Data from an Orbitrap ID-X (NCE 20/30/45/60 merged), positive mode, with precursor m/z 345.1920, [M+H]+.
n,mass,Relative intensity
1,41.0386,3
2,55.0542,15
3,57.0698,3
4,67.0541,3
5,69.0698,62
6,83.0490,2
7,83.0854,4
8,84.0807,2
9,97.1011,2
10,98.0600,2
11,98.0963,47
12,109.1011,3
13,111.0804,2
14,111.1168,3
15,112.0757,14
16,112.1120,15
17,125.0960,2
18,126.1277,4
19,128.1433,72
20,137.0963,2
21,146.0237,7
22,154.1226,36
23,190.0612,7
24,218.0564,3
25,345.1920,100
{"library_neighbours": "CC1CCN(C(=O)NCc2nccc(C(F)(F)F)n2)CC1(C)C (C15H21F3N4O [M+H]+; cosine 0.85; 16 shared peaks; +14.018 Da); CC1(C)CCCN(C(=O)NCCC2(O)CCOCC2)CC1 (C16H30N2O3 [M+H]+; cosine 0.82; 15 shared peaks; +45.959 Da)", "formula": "C18H24N4O3", "smiles": "CC1CCN(C(=O)Nc2ccc(C3=NNC(=O)CO3)cc2)CC1(C)C"}
